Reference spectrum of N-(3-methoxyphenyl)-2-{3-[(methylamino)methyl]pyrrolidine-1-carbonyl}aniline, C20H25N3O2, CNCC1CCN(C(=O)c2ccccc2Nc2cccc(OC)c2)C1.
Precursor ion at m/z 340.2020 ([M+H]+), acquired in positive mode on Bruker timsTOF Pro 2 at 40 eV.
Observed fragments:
- +++ (over 30%): 183.0684 [C12H9NO+] 226.0867 [C14H12NO2+]
- ++ (5 to 30%): 211.0630 [C13H9NO2+]
- + (up to 5%): 115.1234 [C6H15N2+]
Ion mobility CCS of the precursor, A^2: 174.1
